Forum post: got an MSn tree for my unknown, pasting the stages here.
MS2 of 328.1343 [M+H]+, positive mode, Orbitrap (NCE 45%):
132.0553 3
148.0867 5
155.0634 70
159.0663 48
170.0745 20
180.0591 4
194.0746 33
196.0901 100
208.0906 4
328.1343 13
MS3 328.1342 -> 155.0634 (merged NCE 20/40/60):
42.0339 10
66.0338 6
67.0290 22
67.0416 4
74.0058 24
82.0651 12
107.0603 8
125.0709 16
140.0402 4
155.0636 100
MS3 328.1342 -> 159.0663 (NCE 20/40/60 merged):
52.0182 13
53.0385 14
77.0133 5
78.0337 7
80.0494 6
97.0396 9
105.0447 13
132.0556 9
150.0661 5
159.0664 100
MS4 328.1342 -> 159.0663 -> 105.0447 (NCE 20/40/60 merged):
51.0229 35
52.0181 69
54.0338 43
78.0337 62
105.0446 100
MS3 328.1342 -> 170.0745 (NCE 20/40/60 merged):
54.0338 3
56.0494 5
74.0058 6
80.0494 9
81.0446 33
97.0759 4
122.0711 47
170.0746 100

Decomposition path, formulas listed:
C15H18N7S+ -(C7H11N3S)-> C8H7N4+ -(C2H2N2)-> C6H5N2+
C15H18N7S+ -(C8H6N4)-> C7H12N3S+
What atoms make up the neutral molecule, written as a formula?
C15H17N7S
Any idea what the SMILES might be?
CSc1nc(C)cc(N(C)C2CN(c3nccnc3C#N)C2)n1
